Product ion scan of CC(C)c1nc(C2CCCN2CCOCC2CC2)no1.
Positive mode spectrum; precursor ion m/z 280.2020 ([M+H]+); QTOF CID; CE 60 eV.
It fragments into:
>30%: 114.091 [C6H12NO+], 98.096 [C6H12N+], 96.081 [C6H10N+], 82.065 [C5H8N+], 70.065 [C4H8N+]. 5-30%: 168.138 [C10H18NO+], 112.076 [C6H10NO+], 94.065 [C6H8N+], 84.081 [C5H10N+], 68.050 [C4H6N+]. <5%: 124.112 [C8H14N+], 81.071 [C6H9+], 81.045 [C4H5N2+], 79.053 [C6H7+], 77.038 [C6H5+], 69.071 [C5H9+].
